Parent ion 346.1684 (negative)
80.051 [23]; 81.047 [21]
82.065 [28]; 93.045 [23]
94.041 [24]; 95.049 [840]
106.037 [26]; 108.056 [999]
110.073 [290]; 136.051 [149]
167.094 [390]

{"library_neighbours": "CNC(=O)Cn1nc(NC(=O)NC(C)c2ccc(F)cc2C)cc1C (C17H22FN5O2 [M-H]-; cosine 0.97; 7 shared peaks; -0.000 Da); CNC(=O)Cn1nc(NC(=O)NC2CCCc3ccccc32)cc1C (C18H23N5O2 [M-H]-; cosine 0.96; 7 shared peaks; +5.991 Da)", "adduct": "[M-H]-", "formula": "C17H22FN5O2", "precursor_ion": "C17H21FN5O2-", "smiles": "CNC(=O)Cn1nc(NC(=O)NC(C)c2ccc(C)c(F)c2)cc1C", "instrument": "Bruker timsTOF Pro 2", "collision_energy": "40 eV", "ccs": "200.7"}
